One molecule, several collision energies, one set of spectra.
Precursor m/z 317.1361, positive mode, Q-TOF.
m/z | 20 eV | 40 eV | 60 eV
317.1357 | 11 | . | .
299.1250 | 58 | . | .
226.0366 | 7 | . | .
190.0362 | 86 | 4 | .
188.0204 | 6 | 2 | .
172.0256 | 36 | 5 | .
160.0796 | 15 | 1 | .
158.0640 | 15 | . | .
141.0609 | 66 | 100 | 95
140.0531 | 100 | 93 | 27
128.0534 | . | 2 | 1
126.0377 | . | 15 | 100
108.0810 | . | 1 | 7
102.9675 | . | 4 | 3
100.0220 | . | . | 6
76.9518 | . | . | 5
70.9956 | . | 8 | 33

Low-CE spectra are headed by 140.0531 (C7H10NS+); high-CE spectra are headed by 126.0377 (C6H8NS+).
adduct	[M+H]+
fragments	299.1250 C14H23N2OS2+, 190.0362 C7H12NOS2+, 172.0256 C7H10NS2+, 160.0796 C7H14NOS+, 158.0640 C7H12NOS+, 141.0609 C7H11NS+, 140.0531 C7H10NS+, 126.0377 C6H8NS+
formula	C14H24N2O2S2
smiles	C(NC(=O)C(C)S(=O)Cc1csc(C(C)C)n1)C(C)C
